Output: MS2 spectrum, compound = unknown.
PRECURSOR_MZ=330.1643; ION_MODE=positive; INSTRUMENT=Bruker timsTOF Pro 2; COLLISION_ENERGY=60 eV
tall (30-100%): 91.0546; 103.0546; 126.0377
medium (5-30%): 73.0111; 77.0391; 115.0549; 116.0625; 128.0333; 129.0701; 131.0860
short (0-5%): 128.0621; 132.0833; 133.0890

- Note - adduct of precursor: [M+H]+
- Molecular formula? C18H23N3OS
- Name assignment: 3-methyl-1-[1-(4-methyl-1,3-thiazol-2-yl)ethyl]-3-[(1-phenylcyclopropyl)methyl]urea
- SMILES: Cc1csc(C(C)NC(=O)N(C)CC2(c3ccccc3)CC2)n1
